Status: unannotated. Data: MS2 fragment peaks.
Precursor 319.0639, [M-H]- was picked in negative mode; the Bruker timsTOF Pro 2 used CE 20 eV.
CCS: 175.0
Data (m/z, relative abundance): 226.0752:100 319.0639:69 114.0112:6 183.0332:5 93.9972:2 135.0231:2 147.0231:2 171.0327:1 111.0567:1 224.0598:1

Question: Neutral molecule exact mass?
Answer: 320.0710
Question: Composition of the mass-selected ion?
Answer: C11H16ClN4O3S-
Question: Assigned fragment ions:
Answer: 226.0752 C10H13ClN3O-; 183.0332 C8H8ClN2O-; 114.0112 C5H5ClN-
Question: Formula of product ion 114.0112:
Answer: C5H5ClN-
Question: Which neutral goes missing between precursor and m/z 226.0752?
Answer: CH3NO2S
Question: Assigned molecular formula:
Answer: C11H17ClN4O3S
Question: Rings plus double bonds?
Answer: 5
Question: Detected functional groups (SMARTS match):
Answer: amide, sulfonamide, piperazine, aryl chloride
Question: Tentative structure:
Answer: CNS(=O)(=O)N1CCN(C(=O)c2cc(Cl)cn2C)CC1
